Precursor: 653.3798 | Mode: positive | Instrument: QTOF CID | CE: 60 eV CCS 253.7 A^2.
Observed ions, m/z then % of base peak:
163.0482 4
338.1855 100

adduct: [2M+Na]+
formula: C18H25N3O2
smiles: Cc1ccc2c(c1)CN(C(=O)CN1CCCNC1=O)C(C)(C)C2
